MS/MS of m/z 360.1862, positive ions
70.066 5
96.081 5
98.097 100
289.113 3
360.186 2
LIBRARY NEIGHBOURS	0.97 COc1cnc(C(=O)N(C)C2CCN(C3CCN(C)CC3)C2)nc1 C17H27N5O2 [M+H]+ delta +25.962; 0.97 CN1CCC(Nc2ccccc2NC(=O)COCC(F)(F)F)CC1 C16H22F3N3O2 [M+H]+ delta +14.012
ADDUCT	[M+H]+
FORMULA	C18H25N5OS
PRECURSOR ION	C18H26N5OS+
DIAGNOSTIC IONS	70.066 = pyrrolinium (proline/pyrrolidine immonium)
SMILES	CN1CCC(N2CCC(N(C)C(=O)c3nc4cccnc4s3)C2)CC1
INSTRUMENT	Bruker timsTOF Pro 2
COLLISION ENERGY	40 eV
CCS	187.3
